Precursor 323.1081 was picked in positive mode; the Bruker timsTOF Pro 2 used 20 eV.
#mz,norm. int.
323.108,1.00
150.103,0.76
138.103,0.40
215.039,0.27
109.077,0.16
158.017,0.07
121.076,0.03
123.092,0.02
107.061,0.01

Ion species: [M+H]+. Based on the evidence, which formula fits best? C15H16ClFN4O. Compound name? N-(4-chloro-3-fluorophenyl)-2-{7-methyl-2H,4H,5H,6H,7H-pyrazolo[4,3-c]pyridin-5-yl}acetamide. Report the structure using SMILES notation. c1(NC(=O)CN2Cc3c[nH]nc3C(C)C2)ccc(Cl)c(F)c1.
